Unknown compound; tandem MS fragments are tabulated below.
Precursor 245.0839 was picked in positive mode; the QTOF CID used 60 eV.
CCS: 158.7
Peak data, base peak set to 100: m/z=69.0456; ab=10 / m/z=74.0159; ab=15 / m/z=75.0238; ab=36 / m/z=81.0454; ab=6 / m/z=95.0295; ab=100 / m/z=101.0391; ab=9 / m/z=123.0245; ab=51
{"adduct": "[M+H]+", "formula": "C12H9FN4O", "name": "2-(2-fluorophenyl)-5-[(1H-imidazol-1-yl)methyl]-1,3,4-oxadiazole", "smiles": "Fc1ccccc1-c1nnc(Cn2ccnc2)o1"}
